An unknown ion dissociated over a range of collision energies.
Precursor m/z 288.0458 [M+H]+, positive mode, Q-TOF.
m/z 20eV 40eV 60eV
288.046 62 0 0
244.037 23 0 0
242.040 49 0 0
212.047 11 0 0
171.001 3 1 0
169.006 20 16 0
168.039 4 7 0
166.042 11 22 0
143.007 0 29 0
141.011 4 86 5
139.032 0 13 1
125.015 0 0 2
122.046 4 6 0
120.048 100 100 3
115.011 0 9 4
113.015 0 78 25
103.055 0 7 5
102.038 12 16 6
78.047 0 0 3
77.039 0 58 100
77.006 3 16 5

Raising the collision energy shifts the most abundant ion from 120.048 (C4H10NOS+) to 77.039 (C6H5+).
{"fragments": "242.040 C11H13ClNOS+; 212.047 C10H11ClNO2+; 169.006 C8H6ClO2+; 166.042 C9H9ClN+; 141.011 C7H6ClO+; 120.048 C4H10NOS+; 113.015 C6H6Cl+; 102.038 C4H8NS+", "formula": "C12H14ClNO3S", "smiles": "O=C(O)C(c1cccc(Cl)c1)N1CCS(=O)CC1"}
